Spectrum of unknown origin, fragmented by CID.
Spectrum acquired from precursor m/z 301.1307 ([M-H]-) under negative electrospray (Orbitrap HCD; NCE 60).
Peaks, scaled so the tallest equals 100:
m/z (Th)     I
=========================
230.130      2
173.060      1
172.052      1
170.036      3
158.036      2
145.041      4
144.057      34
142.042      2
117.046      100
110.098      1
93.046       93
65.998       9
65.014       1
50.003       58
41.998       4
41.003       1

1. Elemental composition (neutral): C15H18N4O3
2. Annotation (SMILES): CCC(C)C(NC(=O)c1cnn(-c2cccnc2)c1)C(=O)O
